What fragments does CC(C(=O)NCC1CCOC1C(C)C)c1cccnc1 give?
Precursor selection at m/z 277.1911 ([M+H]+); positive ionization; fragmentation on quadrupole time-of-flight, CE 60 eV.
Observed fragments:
- over 30%: 106.0654
- 5 to 30%: 77.0387	78.0338	79.0417	79.0540	134.0603
